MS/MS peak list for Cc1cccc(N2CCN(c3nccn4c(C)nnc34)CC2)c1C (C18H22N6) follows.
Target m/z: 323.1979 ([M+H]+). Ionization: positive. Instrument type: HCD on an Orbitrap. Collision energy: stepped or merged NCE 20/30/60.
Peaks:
STRONG (above 30% of base peak):
176.0930 [C8H10N5+]; 323.1976 [C18H23N6+]
MEDIUM (5-30%):
108.0554; 133.0884 [C9H11N+]; 135.0663 [C6H7N4+]; 148.1119 [C10H14N+]
WEAK (below 5%):
81.0445 [C4H5N2+]; 94.0398; 132.0806 [C9H10N+]; 149.0820; 174.1277 [C12H16N+]; 202.1087 [C10H12N5+]
